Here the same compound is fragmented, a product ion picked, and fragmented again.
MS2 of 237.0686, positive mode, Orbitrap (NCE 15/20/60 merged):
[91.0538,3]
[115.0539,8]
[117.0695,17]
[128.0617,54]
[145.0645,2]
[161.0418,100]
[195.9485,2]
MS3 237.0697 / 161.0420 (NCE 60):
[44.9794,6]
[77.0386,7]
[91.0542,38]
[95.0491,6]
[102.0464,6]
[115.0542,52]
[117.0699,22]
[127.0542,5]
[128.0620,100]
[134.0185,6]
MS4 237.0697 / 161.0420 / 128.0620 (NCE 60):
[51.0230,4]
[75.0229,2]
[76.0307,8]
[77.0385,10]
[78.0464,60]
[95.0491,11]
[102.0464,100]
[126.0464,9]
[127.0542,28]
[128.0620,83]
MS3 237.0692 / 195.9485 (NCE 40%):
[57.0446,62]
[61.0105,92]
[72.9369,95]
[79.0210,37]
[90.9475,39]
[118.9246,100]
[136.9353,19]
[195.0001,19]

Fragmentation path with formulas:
C11H13N2O2S+, minus CH4N2O2 gives C10H9S+, minus HS gives C10H8+
Q: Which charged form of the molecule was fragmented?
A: [M+H]+
Q: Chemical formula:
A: C11H12N2O2S
Q: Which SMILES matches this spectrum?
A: CC(c1cc2ccccc2s1)N(O)C(N)=O
Q: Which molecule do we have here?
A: Zileuton
